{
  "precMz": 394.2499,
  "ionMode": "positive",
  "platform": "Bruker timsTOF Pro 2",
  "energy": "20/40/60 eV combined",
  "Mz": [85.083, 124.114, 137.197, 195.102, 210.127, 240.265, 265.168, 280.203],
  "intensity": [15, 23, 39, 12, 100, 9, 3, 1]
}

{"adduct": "[M+H]+", "formula": "C24H31N3O2", "smiles": "CCN(c1ccccc1)c1ccc(CNC(=O)N2CCC(O)(C3CC3)CC2)cc1"}
